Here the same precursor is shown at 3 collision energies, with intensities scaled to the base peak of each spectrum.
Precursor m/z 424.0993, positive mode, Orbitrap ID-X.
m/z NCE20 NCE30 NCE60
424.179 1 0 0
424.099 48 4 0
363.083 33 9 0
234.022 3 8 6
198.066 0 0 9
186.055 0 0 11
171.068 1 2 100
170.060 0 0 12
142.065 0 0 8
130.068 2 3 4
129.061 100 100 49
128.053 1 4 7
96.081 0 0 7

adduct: [M+H]+
fragments: 363.083 C17H19N2O3S2+; 170.060 C11H8NO+; 129.061 C6H11NS+
formula: C18H21N3O5S2
smiles: c1cnccc1Oc1ccc(S(=O)(=O)N2CCSC(C)(C)C2C(=O)NO)cc1
name: Prinomastat
